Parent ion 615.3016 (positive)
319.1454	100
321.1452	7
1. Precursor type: [2M+Na]+
2. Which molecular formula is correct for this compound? C15H24N2O2S
3. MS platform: Bruker timsTOF Pro 2
4. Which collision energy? stepped 20/40/60 eV
5. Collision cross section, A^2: 271.7
